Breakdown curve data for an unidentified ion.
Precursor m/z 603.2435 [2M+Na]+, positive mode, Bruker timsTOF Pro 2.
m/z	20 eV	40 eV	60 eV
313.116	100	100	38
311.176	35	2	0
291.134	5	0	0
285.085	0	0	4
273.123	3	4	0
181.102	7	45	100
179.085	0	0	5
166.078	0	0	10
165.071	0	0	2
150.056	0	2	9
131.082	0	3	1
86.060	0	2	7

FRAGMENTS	313.116 C15H18N2NaO4+
FORMULA	C15H18N2O4
SMILES	C1C(C(=O)O)C1C1CC1NC(=O)c1coc(C2CCC2)n1
